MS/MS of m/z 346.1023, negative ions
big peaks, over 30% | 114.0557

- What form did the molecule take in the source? [M-H]-
- What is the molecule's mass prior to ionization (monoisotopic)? 347.1093
- Provide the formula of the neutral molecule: C14H16F3N3O4
- What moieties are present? carboxylic acid; urea; pyridine; pyrrolidine; trifluoromethyl
- Molecular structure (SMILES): O=C(O)C1CCN(C(=O)NCc2cccc(OCC(F)(F)F)n2)C1
- Instrument: Bruker timsTOF Pro 2
- Energy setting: 40 eV
- CCS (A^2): 201.3
